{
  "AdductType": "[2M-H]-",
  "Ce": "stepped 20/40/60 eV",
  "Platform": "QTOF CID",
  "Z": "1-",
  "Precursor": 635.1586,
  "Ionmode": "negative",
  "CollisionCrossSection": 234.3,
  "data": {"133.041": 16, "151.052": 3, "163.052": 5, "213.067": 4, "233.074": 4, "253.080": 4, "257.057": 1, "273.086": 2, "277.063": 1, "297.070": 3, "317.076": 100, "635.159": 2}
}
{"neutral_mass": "318.0827", "formula": "C13H13F3N2O4", "fragments": "213.067 C12H9N2O2-; 163.052 C8H7N2O2-; 133.041 C7H5N2O-", "smiles": "FC(F)(F)C1CN(C(=O)c2c[nH]c(=O)cc2C)CC1C(=O)O", "name": "(3S,4S)-1-(4-methyl-6-oxo-1,6-dihydropyridine-3-carbonyl)-4-(trifluoromethyl)pyrrolidine-3-carboxylic acid"}
